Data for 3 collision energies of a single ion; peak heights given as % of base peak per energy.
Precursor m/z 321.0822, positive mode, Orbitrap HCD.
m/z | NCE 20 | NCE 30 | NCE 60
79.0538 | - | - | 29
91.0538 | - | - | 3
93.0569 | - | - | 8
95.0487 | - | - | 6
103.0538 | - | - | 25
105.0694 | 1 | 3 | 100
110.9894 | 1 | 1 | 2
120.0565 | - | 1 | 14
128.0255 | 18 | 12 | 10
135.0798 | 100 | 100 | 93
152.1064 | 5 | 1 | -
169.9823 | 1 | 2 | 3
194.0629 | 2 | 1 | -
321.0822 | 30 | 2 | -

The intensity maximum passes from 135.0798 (C9H11O+) at low energy to 105.0694 (C8H9+) at high energy.
1. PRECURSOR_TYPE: [M+H]+
2. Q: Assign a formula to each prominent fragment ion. 135.0798 C9H11O+, 128.0255 C6H7ClN+, 105.0694 C8H9+, 103.0538 C8H7+, 79.0538 C6H7+
3. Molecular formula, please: C16H17ClN2OS
4. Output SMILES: COc1ccc(CCNC(=S)Nc2cccc(Cl)c2)cc1
